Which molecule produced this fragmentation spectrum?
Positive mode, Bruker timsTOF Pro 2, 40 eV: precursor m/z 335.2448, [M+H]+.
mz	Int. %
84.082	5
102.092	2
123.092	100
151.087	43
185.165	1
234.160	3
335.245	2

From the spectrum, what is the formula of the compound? C18H30N4O2. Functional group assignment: amide, tertiary amine, piperidine, morpholine, pyrazole. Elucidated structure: Cc1nn(C)c(C)c1CC(=O)N1CCC(N2CCOC(C)C2)CC1.
